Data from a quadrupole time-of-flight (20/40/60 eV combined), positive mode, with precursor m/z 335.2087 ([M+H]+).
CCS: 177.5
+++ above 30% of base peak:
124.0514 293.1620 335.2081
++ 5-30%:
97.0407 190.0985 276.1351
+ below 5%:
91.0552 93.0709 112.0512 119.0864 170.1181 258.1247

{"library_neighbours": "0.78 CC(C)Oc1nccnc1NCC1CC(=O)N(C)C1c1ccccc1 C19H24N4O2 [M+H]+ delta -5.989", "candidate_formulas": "C17H26N4O3 (+2.8 ppm), C17H34O2S2 (+4.2 ppm), C14H30N4O3S (-7.3 ppm), C12H24F2N8O (-8.0 ppm); 19 CHNOPSFCl formulas within 10 ppm", "formula": "C17H26N4O3", "fragments": "293.1620 C14H21N4O3+; 276.1351 C14H18N3O3+; 190.0985 C10H12N3O+; 170.1181 C9H16NO2+; 124.0514 C5H6N3O+; 97.0407 C4H5N2O+; 91.0552 C7H7+", "smiles": "CC(C)Oc1nccnc1N1CCC(C2OCCC2C(N)=O)CC1"}
